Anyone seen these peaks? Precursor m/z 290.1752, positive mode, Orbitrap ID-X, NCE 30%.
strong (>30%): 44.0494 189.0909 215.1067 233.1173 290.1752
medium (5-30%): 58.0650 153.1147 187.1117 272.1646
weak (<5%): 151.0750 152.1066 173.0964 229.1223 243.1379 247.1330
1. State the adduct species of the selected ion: [M+H]+
2. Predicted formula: C17H23NO3
3. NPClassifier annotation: Alkaloids > Tyrosine alkaloids > Amarylidaceae alkaloids
4. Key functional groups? alcohol; methoxy; tertiary amine; benzene ring
5. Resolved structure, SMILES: COc1ccc2c3c1OC1CC(O)CCC31CCN(C)C2
6. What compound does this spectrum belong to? Lycoramine
